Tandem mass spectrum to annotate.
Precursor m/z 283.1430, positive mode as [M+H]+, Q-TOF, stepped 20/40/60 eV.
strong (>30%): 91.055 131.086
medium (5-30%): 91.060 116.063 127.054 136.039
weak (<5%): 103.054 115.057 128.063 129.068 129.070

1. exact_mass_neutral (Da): 282.1368
2. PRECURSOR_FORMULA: C17H19N2O2+
3. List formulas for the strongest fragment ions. 131.086 C10H11+; 116.063 C9H8+; 91.055 C7H7+
4. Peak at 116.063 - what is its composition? C9H8+
5. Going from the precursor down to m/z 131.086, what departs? C7H8N2O2
6. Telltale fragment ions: 91.055 = benzyl/tropylium
7. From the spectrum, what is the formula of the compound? C17H18N2O2
8. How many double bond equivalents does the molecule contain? 10
9. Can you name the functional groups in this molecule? amide, benzene ring, pyridine
10. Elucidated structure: O=C(Cn1ccccc1=O)NC(c1ccccc1)C1CC1
11. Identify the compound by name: N-[cyclopropyl(phenyl)methyl]-2-(2-oxo-1,2-dihydropyridin-1-yl)acetamide
